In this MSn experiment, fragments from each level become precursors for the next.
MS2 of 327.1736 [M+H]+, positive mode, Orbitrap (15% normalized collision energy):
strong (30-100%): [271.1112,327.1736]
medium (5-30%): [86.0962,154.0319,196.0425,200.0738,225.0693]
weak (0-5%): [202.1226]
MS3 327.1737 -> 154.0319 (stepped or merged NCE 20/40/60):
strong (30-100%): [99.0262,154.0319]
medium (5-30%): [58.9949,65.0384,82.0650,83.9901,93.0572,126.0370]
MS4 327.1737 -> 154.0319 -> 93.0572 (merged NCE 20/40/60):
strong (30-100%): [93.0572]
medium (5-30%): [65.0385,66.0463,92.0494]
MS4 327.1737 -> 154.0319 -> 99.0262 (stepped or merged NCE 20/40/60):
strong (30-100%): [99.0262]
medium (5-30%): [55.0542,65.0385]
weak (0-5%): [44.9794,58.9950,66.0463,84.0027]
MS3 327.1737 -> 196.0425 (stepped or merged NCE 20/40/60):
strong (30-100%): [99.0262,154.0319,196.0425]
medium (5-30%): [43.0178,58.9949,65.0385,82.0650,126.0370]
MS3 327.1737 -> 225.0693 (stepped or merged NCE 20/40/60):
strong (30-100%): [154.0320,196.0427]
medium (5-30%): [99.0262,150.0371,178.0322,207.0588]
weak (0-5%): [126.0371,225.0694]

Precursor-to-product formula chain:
C16H27N2O3S+ -(C9H19NO2)-> C7H8NOS+ -(CHOS)-> C6H7N+
C16H27N2O3S+ -(C9H19NO2)-> C7H8NOS+ -(C2HNO)-> C5H7S+
C16H27N2O3S+ -(C7H17NO)-> C9H10NO2S+
C16H27N2O3S+ -(C6H14O)-> C10H13N2O2S+
1. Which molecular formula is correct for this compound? C16H26N2O3S
2. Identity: ethyl 2-[(N-tert-butyl-beta-alanyl)amino]-5-ethylthiophene-3-carboxylate
3. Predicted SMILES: CCOC(=O)c1cc(CC)sc1NC(=O)CCNC(C)(C)C
